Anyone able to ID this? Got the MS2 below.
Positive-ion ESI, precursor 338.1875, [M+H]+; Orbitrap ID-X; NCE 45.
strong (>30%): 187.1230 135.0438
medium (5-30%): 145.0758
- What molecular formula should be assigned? C20H23N3O2
- Structure, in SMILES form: CCCn1c(CCNC(=O)c2ccccc2OC)nc2ccccc21
